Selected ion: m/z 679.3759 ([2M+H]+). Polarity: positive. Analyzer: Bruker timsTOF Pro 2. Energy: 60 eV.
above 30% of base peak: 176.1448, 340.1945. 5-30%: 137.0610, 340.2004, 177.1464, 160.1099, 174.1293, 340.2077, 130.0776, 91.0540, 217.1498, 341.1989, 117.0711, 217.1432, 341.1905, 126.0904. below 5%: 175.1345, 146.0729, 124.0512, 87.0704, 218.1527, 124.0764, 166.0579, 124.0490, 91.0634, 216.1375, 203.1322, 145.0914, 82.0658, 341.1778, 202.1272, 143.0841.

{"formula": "C21H25NO3", "fragments": "340.1945 C21H26NO3+; 217.1498 C14H19NO+; 176.1448 C12H18N+; 174.1293 C12H16N+; 137.0610 C8H9O2+; 130.0776 C10H10+; 117.0711 C9H9+; 91.0540 C7H7+", "groups": "amide; methoxy; benzene ring; piperidine", "smiles": "COc1ccc(OCC(=O)N2CCC(Cc3ccccc3)CC2)cc1"}
